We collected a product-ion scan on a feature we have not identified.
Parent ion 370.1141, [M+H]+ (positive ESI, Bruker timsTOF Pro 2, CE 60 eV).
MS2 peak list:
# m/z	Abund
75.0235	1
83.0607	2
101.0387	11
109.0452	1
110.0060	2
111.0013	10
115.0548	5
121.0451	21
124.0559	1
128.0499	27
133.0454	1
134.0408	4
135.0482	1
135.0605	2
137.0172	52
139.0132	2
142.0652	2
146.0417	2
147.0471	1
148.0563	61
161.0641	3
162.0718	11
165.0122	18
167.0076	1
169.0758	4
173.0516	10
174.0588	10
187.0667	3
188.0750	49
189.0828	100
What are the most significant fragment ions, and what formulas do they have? 189.0828 C11H10FN2+; 148.0563 C9H7FN+; 137.0172 C6H5N2S+. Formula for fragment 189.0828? C11H10FN2+. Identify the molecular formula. C18H16FN5OS. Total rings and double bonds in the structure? 13. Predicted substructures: amide; benzene ring; imidazole; thiazole; aryl fluoride. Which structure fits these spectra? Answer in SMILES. Cn1ccnc1C(NC(=O)Cc1cn2ccsc2n1)c1ccccc1F.
